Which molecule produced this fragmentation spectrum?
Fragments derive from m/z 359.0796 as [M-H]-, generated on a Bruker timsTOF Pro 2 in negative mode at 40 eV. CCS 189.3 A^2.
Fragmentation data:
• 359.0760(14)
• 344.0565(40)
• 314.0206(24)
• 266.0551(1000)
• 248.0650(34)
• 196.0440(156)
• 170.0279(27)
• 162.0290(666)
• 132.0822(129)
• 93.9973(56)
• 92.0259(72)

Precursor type [M-H]-; M(neutral) = 359.0796 + 1.0073 = 360.0869 Da.
For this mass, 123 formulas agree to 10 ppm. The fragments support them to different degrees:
C14H15F3N4O2S +0.3 ppm, 100%
C12H12N10O2S +0.9 ppm, 100%
C19H18ClFN2S +1.5 ppm, 100%
C12H17F4N2O4P +1.9 ppm, 100%
C11H13F5N4O4 +3.3 ppm, 100%
While C14H15F3N4O2S and C12H12N10O2S explain an equal share of the peaks, the assignment goes to C14H15F3N4O2S (+0.3 ppm, RDBE 8).
Key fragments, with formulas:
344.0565 C13H11F3N4O2S-, loss of a methyl radical (CH3)
196.0440 C9H10NO2S-, loss of C5H4F3N3
162.0290 C5H3F3N3-, loss of C9H11NO2S
93.9973 CH4NO2S-, loss of C13H10F3N3
92.0259 C4H2N3-, loss of C10H12F3NO2S
Fragment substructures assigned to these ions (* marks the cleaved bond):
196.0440 *C(C)c1ccc(S(=O)(=O)NC)cc1
162.0290 *Nc1nccc(C(F)(F)F)n1
93.9973 *S(=O)(=O)NC
92.0259 *Nc1nccc(*)n1
The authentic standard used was N-methyl-4-(1-{[4-(trifluoromethyl)pyrimidin-2-yl]amino}ethyl)benzene-1-sulfonamide, C14H15F3N4O2S, SMILES CNS(=O)(=O)c1ccc(C(C)Nc2nccc(C(F)(F)F)n2)cc1.
